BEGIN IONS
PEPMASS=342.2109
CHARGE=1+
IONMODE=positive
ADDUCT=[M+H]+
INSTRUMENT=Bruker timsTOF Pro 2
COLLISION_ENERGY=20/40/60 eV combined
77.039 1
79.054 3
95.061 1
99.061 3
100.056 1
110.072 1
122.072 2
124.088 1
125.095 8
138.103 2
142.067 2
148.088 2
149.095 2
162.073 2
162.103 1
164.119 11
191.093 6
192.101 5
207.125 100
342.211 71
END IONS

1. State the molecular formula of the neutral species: C16H25F2N5O
2. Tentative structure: CC(C)c1nnc2n1CC(NC(=O)N1CCC(F)(F)C(C)C1)CC2
